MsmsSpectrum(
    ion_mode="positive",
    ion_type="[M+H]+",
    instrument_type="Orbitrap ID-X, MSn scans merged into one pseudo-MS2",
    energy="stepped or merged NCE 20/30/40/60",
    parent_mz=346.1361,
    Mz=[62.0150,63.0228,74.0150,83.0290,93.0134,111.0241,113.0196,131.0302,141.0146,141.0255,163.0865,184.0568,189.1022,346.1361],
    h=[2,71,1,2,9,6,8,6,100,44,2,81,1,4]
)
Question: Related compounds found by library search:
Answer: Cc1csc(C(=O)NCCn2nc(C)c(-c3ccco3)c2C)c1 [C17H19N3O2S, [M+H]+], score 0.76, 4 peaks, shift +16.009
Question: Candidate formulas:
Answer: C18H17F2N3O2 (-0.2 ppm), C8H24ClN9S2 (+1.0 ppm), C15H24ClN3O2S (+3.0 ppm), C13H26ClFNO4P (+4.7 ppm), C10H24FN5O3S2 (-4.7 ppm); 36 CHNOPSFCl formulas within 5 ppm
Question: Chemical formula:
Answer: C18H17F2N3O2
Question: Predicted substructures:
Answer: amide; benzene ring; furan; pyrazole; aryl fluoride
Question: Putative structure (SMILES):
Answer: Cc1nn(CCNC(=O)c2c(F)cccc2F)c(C)c1-c1ccco1
